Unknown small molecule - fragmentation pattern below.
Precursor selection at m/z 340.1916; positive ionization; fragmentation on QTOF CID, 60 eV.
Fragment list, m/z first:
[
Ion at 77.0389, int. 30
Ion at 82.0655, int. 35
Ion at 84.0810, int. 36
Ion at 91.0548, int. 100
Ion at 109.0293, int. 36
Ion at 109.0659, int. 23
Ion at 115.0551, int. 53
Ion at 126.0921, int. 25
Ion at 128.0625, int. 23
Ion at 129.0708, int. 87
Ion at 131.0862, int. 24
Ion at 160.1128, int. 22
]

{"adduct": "[M+H]+", "formula": "C21H25NO3", "smiles": "COc1ccc(OCC(=O)N2CCC(Cc3ccccc3)CC2)cc1", "name": "1-(4-benzylpiperidin-1-yl)-2-(4-methoxyphenoxy)ethan-1-one"}
